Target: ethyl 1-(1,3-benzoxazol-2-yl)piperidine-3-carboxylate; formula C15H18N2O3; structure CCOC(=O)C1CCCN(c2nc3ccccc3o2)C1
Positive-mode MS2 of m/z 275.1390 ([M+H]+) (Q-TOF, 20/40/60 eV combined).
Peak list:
67.0546 4
77.0388 4
94.0655 9
120.0448 4
133.0528 5
134.0501 3
135.0559 4
136.0400 36
147.0559 13
161.0717 4
173.0718 23
201.1029 12
211.0875 6
229.0980 28
247.1087 7
275.1398 100
Ion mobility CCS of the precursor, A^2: 159.9
